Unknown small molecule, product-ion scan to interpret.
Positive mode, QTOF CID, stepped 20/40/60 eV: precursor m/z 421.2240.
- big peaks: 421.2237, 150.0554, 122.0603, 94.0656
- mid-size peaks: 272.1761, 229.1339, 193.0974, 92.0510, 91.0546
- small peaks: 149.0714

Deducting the [M+H]+ adduct from the precursor gives 421.2240 - 1.0073 = 420.2167 Da.
We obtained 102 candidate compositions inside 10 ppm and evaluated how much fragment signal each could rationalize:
C17H28N10OS -0.2 ppm, 100%
C21H29FN4O4 -1.3 ppm, 100%
C24H28N4O3 +1.4 ppm, 100%
C22H33N2O4P -2.5 ppm, 100%
C23H33ClN2O3 -3.0 ppm, 100%
Rather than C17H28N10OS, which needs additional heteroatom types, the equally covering C24H28N4O3 is selected (+1.4 ppm, RDBE 13).
Fragment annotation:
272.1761 C16H22N3O+, loss of C8H7NO2
229.1339 C14H17N2O+, loss of C10H12N2O2
193.0974 C10H13N2O2+, loss of C14H16N2O
150.0554 C8H8NO2+, loss of C16H21N3O
122.0603 C7H8NO+, loss of C17H21N3O2
94.0656 C6H8N+, loss of C18H21N3O3
92.0510 C6H6N+, loss of C18H23N3O3
91.0546 C7H7+, loss of C17H22N4O3; benzyl/tropylium
Substructure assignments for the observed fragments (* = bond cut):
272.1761 *N1CCOCC1c1c(C)nn(Cc2ccccc2)c1C
229.1339 *OCC(*)c1c(C)nn(Cc2ccccc2)c1C
193.0974 *CCN(*)C(=O)Cn1ccc(C)cc1=O
150.0554 *C(=O)Cn1ccc(C)cc1=O
Record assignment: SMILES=c1(C)ccn(CC(=O)N2CCOCC2c2c(C)nn(Cc3ccccc3)c2C)c(=O)c1; formula=C24H28N4O3
